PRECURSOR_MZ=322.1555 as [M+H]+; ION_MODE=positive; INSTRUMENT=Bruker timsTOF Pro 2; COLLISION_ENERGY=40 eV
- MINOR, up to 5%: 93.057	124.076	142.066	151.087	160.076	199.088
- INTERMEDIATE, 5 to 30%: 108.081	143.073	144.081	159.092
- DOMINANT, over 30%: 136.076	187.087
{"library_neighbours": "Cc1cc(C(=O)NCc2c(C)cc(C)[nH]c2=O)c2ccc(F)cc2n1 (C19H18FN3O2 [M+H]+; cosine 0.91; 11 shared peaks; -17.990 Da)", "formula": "C19H19N3O2", "precursor_ion": "C19H20N3O2+", "fragments": "187.087 C11H11N2O+, 159.092 C10H11N2+, 144.081 C10H10N+, 136.076 C8H10NO+, 108.081 C7H10N+", "smiles": "c1(C)cc(C(=O)NCc2c(C)cc(C)[nH]c2=O)c2ccccc2n1"}
